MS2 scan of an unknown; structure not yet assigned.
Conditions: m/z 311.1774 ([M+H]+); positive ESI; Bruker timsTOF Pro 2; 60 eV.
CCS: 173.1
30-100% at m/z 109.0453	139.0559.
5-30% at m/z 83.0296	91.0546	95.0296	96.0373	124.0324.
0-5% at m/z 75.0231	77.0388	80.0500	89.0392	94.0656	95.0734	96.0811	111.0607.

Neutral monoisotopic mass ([M+H]+): 311.1774 - 1.0073 = 310.1701 Da
Mass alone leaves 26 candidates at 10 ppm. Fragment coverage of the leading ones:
C16H23FN2O3 +2.7 ppm, 100%
C14H20F2N6 -5.2 ppm, 66%
C19H22N2O2 +6.4 ppm, 48%
C24H22 -6.5 ppm, 45%
C9H20F2N8O2 +7.7 ppm, 25%
C16H23FN2O3 was retained as the molecular formula: +2.7 ppm, RDBE 6, best fragment agreement.
Candidate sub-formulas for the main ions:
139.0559 C8H8FO+, loss of C8H16N2O2
109.0453 C7H6F+, loss of C9H18N2O3; fluorobenzyl
96.0373 C6H5F+, loss of C10H19N2O3
91.0546 C7H7+, loss of C9H17FN2O3; benzyl/tropylium
83.0296 C5H4F+, loss of C11H20N2O3
Structural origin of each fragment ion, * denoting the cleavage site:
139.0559 *Cc1cc(F)cc(OC)c1
109.0453 *Cc1cc(*)cc(F)c1
96.0373 *c1cc(*)cc(F)c1
Record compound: 2-{1-[(3-fluoro-5-methoxyphenyl)methyl]-3-hydroxypiperidin-3-yl}-N-methylacetamide [C16H23FN2O3] CNC(=O)CC1(O)CCCN(Cc2cc(F)cc(OC)c2)C1
